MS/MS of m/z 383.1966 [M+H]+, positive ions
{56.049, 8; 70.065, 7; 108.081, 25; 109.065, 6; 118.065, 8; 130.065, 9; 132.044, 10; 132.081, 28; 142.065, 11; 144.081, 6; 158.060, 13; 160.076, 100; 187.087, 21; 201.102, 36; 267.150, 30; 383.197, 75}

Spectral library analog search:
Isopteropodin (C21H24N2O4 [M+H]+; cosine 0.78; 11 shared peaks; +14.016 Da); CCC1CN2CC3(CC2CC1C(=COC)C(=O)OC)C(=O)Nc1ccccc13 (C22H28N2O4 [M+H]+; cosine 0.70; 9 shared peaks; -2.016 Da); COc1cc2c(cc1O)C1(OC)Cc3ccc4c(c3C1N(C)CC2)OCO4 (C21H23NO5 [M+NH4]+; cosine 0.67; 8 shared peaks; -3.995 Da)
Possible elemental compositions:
C22H26N2O4 (+0.2 ppm), C23H27FN2S (+3.7 ppm), C15H28F6N2S (+4.1 ppm), C22H29ClF2O (+4.8 ppm); 35 CHNOPSFCl formulas within 5 ppm
Give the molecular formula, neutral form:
C22H26N2O4
Product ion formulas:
267.150 C17H19N2O+; 201.102 C12H13N2O+; 160.076 C10H10NO+
Anyone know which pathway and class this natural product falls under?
Alkaloids; Tryptophan alkaloids
What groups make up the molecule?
ester, lactam, methoxy, tertiary amine, benzene ring, piperidine, pyrrolidine
Elucidated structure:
C=CC1CN2CCC3(C(=O)Nc4ccccc43)C2CC1C(=COC)C(=O)OC
Source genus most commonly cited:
Uncaria
Which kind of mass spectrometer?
Orbitrap ID-X
Energy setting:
stepped or merged NCE 20/45/60
